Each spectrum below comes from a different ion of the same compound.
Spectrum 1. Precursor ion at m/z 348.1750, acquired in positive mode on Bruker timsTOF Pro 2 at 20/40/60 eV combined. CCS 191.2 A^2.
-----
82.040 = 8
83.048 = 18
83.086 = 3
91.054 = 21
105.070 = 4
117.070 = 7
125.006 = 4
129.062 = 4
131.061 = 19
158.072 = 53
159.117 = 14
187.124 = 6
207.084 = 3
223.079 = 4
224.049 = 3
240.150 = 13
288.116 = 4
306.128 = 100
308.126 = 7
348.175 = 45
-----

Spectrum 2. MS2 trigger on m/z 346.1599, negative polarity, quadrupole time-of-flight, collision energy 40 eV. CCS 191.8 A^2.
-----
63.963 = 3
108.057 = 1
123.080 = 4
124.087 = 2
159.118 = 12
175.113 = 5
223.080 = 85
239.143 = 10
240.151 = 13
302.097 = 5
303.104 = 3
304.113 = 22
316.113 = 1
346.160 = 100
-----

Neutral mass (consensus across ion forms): 347.1677 from 348.1750 as [M+H]+, 347.1672 from 346.1599 as [M-H]-
Based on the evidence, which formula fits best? C18H25N3O2S. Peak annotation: from the [M-H]- precursor, 304.113 C15H18N3O2S-; 303.104 C15H17N3O2S-; 302.097 C15H16N3O2S-; 223.080 C12H15O2S-; 159.118 C12H15-. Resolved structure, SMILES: CC(C)n1nccc1NS(=O)(=O)c1ccc(C2CCCCC2)cc1.
